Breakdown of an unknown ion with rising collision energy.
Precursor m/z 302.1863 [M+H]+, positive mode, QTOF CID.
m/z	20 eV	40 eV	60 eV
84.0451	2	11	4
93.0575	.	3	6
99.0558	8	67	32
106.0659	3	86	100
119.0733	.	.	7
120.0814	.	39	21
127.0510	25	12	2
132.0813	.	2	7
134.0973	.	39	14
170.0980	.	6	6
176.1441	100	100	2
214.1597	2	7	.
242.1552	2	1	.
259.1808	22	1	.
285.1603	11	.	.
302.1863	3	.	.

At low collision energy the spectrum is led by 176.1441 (C12H18N+); at high energy, 106.0659 (C7H8N+) takes over.
What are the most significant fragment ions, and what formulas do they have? 285.1603 C17H21N2O2+, 259.1808 C16H23N2O+, 176.1441 C12H18N+, 127.0510 C5H7N2O2+, 106.0659 C7H8N+, 99.0558 C4H7N2O+, 84.0451 C4H6NO+
Which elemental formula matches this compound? C17H23N3O2
Any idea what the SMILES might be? c1cccc2c1N(C(=O)C1(NC(N)=O)CC1)CC2(CC)CC
